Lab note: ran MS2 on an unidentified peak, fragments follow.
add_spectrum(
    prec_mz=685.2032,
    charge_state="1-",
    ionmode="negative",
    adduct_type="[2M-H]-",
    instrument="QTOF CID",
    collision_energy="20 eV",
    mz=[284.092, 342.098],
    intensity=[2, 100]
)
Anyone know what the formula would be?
C18H17NO6
Sum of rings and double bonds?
11
Detected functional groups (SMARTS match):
carboxylic acid; amide; benzene ring
Structure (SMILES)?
O=C(O)COc1ccc(CCNC(=O)c2ccc3c(c2)OCO3)cc1
Compound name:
2-(4-{2-[(1,3-dioxaindan-5-yl)formamido]ethyl}phenoxy)acetic acid
